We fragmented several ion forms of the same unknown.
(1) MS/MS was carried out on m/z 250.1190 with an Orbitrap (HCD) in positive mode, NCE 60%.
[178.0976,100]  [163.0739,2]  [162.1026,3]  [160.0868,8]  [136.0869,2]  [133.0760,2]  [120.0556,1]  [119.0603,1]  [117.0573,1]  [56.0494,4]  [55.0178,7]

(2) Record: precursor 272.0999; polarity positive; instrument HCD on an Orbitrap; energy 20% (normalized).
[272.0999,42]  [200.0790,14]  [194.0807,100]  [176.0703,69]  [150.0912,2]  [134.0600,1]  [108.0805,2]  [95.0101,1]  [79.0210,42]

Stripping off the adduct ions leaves 249.1117 from 250.1190 as [M+H]+; 249.1107 from 272.0999 as [M+Na]+.
1. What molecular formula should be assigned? C12H15N3O3
2. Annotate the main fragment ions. from the [M+H]+ precursor, 178.0976 C9H12N3O+, 160.0868 C9H10N3+, 55.0178 C3H3O+
3. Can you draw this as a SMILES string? n1(CCC(=O)O)c(=O)cc(C)c2c(C)n(C)nc21
